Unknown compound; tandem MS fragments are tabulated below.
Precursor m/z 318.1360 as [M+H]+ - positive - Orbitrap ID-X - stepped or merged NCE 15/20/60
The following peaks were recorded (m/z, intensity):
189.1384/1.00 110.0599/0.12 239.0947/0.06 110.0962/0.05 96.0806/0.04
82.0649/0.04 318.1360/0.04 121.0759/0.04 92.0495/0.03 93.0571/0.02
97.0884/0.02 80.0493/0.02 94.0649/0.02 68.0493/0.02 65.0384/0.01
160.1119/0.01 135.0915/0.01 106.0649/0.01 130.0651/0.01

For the [M+H]+ case the neutral comes to 318.1360 - 1.0073 = 317.1287 Da.
Within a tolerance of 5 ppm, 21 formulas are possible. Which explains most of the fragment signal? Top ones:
C15H16FN5O2 -0.3 ppm, 96%
C16H20N3O2P -1.9 ppm, 96%
C17H20ClN3O -2.4 ppm, 100%
C10H16F5N5O +3.9 ppm, 90%
C12H17F2N5O3 -3.9 ppm, 100%
Equal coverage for C17H20ClN3O and C12H17F2N5O3 in the MS/MS; the formula we report is C17H20ClN3O (-2.4 ppm, RDBE 9).
Annotated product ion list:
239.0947 C12H16ClN2O+, loss of C5H5N
189.1384 C12H17N2+, loss of C5H4ClNO
110.0962 C7H12N+, loss of C10H9ClN2O
110.0599 C6H8NO+, loss of C11H13ClN2
96.0806 C6H10N+, loss of C11H11ClN2O
Substructure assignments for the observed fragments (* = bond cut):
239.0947 *CN1CCC(COc2ccncc2Cl)CC1
189.1384 *CC1CCN(Cc2ccccn2)CC1
110.0962 *CC1CCN(C*)CC1
Note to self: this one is Clc1cnccc1OCC1CCN(Cc2ccccn2)CC1, C17H20ClN3O.
